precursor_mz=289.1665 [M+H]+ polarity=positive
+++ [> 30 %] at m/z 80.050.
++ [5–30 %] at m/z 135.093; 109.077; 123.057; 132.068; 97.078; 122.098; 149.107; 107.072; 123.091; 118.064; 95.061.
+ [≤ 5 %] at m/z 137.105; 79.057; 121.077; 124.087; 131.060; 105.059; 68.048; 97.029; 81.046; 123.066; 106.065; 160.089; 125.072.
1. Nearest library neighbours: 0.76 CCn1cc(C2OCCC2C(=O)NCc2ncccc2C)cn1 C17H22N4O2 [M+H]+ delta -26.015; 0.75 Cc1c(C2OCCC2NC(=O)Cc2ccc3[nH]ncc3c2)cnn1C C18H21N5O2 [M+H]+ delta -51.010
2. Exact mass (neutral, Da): 288.1586
3. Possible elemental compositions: C8H20N10S (-0.3 ppm), C15H20N4O2 (+2.1 ppm), C10H20F4N4O (+6.6 ppm), C14H24O6 (+6.7 ppm), C8H17FN10O (+7.4 ppm); 15 CHNOPSFCl formulas within 10 ppm
4. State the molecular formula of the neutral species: C15H20N4O2
5. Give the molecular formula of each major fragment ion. 135.093 C8H11N2+; 132.068 C8H8N2+; 123.057 C6H7N2O+; 109.077 C6H9N2+; 80.050 C5H6N+
6. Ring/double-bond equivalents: 8
7. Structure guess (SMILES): Cc1c(C2OCCC2C(=O)NCc2ccc[nH]2)cnn1C
8. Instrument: Bruker timsTOF Pro 2
9. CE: 60 eV
10. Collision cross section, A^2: 162.0
